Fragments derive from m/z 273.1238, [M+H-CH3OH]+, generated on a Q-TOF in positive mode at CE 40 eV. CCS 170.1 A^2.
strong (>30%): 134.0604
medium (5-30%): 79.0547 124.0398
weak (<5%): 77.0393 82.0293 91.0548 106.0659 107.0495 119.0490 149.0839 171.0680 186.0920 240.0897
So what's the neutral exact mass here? 304.1423. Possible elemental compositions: C16H20N2O4 (+1.4 ppm), C11H23F3N2O2S (-1.6 ppm), C14H25O5P (-4.0 ppm), C16H21ClN4 (-9.0 ppm); 29 CHNOPSFCl formulas within 10 ppm. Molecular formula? C16H20N2O4. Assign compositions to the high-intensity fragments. 134.0604 C8H8NO+; 124.0398 C6H6NO2+; 106.0659 C7H8N+; 82.0293 C4H4NO+; 79.0547 C6H7+. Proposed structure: COC(OC)c1ccc(CNC(=O)c2nc(C)oc2C)cc1.
